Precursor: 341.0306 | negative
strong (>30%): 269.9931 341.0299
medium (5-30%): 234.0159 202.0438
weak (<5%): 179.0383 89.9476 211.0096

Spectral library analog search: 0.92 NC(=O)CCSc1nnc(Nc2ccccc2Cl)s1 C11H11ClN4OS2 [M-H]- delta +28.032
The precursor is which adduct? [M-H]-
exact_mass_neutral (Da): 342.0376
Formulas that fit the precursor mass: C13H15ClN4OS2 (+0.9 ppm), C10H16ClFN4O2S2 (-2.5 ppm), C17H14Cl2F2O (-3.2 ppm); 130 CHNOPSFCl formulas within 10 ppm
Provide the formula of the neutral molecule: C13H15ClN4OS2
Precursor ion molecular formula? C13H14ClN4OS2-
Annotate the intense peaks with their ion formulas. 269.9931 C10H9ClN3S2-, 234.0159 C10H8N3S2-, 202.0438 C10H8N3S-
What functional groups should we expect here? amide, aniline nitrogen, thioether, benzene ring, aryl chloride
Propose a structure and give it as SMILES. Cc1cc(C)c(Nc2nnc(SCCC(N)=O)s2)c(Cl)c1
Best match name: 3-({5-[(2-chloro-4,6-dimethylphenyl)amino]-1,3,4-thiadiazol-2-yl}sulfanyl)propanamide
Instrument: Bruker timsTOF Pro 2
CE: 20 eV
CCS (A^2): 174.8
